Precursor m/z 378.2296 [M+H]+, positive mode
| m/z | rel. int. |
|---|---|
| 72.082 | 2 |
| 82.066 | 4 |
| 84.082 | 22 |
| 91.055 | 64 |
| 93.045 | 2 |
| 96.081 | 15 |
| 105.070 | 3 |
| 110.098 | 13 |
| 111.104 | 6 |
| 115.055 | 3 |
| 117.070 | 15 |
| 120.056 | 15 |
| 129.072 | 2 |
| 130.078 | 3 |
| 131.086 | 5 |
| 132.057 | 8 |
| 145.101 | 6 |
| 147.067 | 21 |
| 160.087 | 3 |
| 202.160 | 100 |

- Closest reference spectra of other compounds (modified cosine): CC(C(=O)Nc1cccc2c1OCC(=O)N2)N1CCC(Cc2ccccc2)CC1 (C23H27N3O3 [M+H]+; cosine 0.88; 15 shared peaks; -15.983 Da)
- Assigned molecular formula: C22H27N5O
- Fragmentation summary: 202.160 C14H20N+, 91.055 C7H7+, 84.082 C5H10N+
- Which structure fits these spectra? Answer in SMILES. CC(C(=O)NCc1nc2cccnc2[nH]1)N1CCC(Cc2ccccc2)CC1
- Instrument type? Bruker timsTOF Pro 2
- Energy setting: 60 eV
- Collision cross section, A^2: 192.6
